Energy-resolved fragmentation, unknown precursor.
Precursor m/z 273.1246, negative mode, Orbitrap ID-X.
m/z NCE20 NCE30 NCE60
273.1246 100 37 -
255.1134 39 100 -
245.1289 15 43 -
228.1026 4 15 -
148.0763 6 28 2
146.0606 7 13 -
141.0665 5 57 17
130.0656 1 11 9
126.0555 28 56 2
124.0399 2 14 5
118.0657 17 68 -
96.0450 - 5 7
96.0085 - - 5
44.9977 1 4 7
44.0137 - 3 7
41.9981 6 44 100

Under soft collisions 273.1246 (C15H17N2O3-) leads; under hard collisions 41.9981 (CNO-) leads.
What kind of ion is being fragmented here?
[M-H]-
Exercise: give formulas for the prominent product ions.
255.1134 C15H15N2O2-; 245.1289 C14H17N2O2-; 228.1026 C14H14NO2-; 148.0763 C9H10NO-; 146.0606 C9H8NO-; 141.0665 C6H9N2O2-; 130.0656 C9H8N-; 126.0555 C6H8NO2-
What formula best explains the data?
C15H18N2O3
Identify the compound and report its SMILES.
O=C1CC(C(=O)NC2c3ccccc3CC2O)CCN1
